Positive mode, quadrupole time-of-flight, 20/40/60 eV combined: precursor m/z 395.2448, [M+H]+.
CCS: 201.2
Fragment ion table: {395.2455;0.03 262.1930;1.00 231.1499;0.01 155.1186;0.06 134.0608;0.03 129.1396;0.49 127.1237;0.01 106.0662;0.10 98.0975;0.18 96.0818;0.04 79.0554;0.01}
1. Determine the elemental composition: C23H30N4O2
2. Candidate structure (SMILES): O=C(c1[nH]ccc1C1CC1)N(C)CC1CCCN(C(=O)c2[nH]ccc2C2CC2)C1
